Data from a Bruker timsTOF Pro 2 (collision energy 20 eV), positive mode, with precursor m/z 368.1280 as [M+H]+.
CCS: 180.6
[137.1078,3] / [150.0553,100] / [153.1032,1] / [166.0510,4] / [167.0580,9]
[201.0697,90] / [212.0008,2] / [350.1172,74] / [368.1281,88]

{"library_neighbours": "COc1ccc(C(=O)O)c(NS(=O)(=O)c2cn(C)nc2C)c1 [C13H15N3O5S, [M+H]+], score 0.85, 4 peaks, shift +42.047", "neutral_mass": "367.1202", "formula": "C16H21N3O5S", "fragments": "350.1172 C16H20N3O4S+; 167.0580 C8H9NO3+; 166.0510 C8H8NO3+; 150.0553 C8H8NO2+; 137.1078 C8H13N2+", "smiles": "CCc1nn(C)c(CC)c1S(=O)(=O)Nc1cc(C(=O)O)ccc1OC"}
